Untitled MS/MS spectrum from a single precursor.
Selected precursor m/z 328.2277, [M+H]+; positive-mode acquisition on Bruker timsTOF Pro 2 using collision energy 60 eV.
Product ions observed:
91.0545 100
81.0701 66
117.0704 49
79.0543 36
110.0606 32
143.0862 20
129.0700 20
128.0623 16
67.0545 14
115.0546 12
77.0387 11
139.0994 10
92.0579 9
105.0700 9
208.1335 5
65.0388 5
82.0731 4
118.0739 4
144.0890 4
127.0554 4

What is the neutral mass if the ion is [M+H]+? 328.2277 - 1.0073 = 327.2204 Da.
Formula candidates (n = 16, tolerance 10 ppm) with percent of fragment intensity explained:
C21H29NO2 +1.8 ppm, 95%
C14H26FN7O +6.5 ppm, 84%
C16H27F2N5 -9.3 ppm, 71%
Preferred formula C21H29NO2 -- +1.8 ppm, RDBE 8, strongest fragment support.
Product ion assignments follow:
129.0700 C10H9+, loss of C11H21NO2
128.0623 C10H8+, loss of C11H22NO2
117.0704 C9H9+, loss of C12H21NO2
115.0546 C9H7+, loss of C12H23NO2
110.0606 C6H8NO+, loss of C15H22O
91.0545 C7H7+, loss of C14H23NO2; benzyl/tropylium
81.0701 C6H9+, loss of C15H21NO2
79.0543 C6H7+, loss of C15H23NO2
67.0545 C5H7+, loss of C16H23NO2
The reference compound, O=C(NC1CCC(O)CC1)C1(Cc2ccccc2)CC2CCC1C2, has the formula C21H29NO2.
